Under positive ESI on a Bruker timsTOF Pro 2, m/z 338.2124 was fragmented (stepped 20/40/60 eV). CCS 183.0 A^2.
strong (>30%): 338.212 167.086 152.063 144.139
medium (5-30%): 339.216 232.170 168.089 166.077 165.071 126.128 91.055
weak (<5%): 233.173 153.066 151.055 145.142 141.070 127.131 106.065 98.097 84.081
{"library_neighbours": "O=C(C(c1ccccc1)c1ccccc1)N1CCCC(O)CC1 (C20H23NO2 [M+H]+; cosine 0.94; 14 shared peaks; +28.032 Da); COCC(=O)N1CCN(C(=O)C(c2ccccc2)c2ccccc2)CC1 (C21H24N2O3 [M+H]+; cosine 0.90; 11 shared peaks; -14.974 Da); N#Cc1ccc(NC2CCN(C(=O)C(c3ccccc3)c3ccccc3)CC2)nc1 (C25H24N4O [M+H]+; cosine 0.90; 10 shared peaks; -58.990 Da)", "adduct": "[M+H]+", "neutral_mass": "337.2042", "formula": "C22H27NO2", "diagnostic_ions": "91.055 = benzyl/tropylium", "smiles": "CCCC1(CO)CCN(C(=O)C(c2ccccc2)c2ccccc2)C1"}
